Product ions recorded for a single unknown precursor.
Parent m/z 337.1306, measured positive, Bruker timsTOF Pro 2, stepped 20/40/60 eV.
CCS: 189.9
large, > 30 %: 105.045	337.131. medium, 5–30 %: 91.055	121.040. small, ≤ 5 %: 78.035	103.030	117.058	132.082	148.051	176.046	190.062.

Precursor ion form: [M+H]+. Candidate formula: C18H16N4O3. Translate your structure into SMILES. c1(C2OCC(=O)N(C)C2c2ccccc2)nc(-c2ccncc2)no1.
